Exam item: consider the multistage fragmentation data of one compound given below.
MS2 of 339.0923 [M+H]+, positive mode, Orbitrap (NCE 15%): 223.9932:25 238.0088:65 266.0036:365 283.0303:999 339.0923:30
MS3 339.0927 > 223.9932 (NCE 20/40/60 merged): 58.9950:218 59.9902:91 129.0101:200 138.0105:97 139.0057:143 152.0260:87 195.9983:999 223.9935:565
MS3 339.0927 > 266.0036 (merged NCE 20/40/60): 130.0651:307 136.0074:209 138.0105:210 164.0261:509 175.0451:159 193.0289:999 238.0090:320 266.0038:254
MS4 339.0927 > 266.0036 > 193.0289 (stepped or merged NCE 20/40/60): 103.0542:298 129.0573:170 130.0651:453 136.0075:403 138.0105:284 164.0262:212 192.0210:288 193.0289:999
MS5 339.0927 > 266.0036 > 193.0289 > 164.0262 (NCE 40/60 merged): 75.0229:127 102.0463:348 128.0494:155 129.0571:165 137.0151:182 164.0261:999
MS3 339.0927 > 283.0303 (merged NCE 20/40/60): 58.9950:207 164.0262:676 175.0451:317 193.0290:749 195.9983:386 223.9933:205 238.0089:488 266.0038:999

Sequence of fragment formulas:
C16H20ClN2O2S+ -(C6H13NO)-> C10H7ClNOS+
C16H20ClN2O2S+ -(C4H11N)-> C12H9ClNO2S+ -(C2HOS)-> C10H8ClNO+ -(CHO)-> C9H7ClN+
C16H20ClN2O2S+ -(C4H8)-> C12H12ClN2O2S+
formula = C16H19ClN2O2S
smiles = CC(C)(C)NC(=O)CSCc1cc(-c2ccc(Cl)cc2)no1
